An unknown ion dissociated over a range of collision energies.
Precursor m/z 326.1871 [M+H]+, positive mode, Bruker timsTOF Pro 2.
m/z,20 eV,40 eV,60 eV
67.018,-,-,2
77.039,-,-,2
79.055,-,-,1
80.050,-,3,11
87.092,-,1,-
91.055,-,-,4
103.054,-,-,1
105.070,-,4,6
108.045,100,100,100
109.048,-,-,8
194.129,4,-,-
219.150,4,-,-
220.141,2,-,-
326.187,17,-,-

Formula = C19H23N3O2
Smiles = Cc1[nH]ccc1C(=O)NC1CCN(C(=O)CCc2ccccc2)C1
